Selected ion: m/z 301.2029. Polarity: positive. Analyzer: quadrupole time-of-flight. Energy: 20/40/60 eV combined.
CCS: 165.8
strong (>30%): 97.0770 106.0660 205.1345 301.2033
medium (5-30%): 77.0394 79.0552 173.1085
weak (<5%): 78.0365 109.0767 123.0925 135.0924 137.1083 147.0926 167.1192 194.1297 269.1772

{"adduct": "[M+H]+", "neutral_mass": "300.1950", "precursor_ion": "C17H25N4O+", "formula": "C17H24N4O", "groups": "methoxy; tertiary amine; pyridine; pyrrolidine; imidazole", "smiles": "COC1CC(c2nc(C)c(C)[nH]2)N(Cc2cccnc2C)C1", "name": "3-{[(2S,4R)-2-(4,5-dimethyl-1H-imidazol-2-yl)-4-methoxypyrrolidin-1-yl]methyl}-2-methylpyridine"}
